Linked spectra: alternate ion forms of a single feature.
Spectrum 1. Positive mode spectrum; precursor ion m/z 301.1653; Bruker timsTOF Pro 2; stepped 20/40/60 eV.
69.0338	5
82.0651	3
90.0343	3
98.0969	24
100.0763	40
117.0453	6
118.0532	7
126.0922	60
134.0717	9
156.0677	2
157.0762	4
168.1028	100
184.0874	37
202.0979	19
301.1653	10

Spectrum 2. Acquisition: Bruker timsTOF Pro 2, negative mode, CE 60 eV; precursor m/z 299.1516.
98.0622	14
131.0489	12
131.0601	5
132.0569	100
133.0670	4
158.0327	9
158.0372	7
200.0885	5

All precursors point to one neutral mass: 300.1580 from 301.1653 as [M+H]+; 300.1589 from 299.1516 as [M-H]-.
Q: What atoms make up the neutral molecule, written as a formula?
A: C16H20N4O2
Q: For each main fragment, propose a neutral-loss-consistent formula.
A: from the [M-H]- precursor, 158.0372 C8H4N3O-; 132.0569 C7H6N3-; 131.0601 C8H7N2-; 98.0622 C5H8NO-
Q: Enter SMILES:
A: CC(CC(=O)Nc1cccc2[nH]cnc12)N1CCCCC1=O
